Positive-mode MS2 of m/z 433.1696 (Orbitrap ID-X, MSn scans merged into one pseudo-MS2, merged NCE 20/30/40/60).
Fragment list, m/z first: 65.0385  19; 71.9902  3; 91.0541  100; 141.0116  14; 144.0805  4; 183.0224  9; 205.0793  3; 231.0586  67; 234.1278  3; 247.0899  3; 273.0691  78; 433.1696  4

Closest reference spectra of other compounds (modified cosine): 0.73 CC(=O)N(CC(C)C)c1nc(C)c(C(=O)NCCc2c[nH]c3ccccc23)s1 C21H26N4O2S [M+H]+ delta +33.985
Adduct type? [M+H]+
Determine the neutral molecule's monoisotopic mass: 432.1620
Formulas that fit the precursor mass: C15H26FN8O2PS (+0.5 ppm), C24H24N4O2S (+0.8 ppm), C19H25ClN8S (+2.7 ppm), C17H28ClF3N2O5 (-3.6 ppm), C23H28O6S (+3.9 ppm); 99 CHNOPSFCl formulas within 5 ppm
Give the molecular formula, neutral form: C24H24N4O2S
Compound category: Organoheterocyclic compounds > Indoles and derivatives > Indoles
Assigned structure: N(Cc1ccccc1)(C(C)=O)c1nc(C)c(C(=O)NCCc2c[nH]c3ccccc23)s1
